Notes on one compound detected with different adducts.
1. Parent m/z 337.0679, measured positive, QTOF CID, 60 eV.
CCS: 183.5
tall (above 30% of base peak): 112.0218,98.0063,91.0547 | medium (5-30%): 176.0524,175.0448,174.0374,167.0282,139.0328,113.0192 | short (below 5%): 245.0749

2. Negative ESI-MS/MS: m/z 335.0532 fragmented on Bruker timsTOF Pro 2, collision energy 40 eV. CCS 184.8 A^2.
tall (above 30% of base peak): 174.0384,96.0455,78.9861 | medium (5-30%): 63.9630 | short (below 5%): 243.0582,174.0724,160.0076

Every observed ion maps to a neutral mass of 336.0606 from 337.0679 as [M+H]+, 336.0605 from 335.0532 as [M-H]-.
{"formula": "C15H16N2O3S2", "fragments": "from the [M+H]+ precursor, 175.0448 C10H9NS+, 174.0374 C10H8NS+, 167.0282 C7H7N2OS+, 98.0063 C4H4NS+, 91.0547 C7H7+", "smiles": "O=C(NC1CCS(=O)(=O)C1)c1cnc(Cc2ccccc2)s1"}
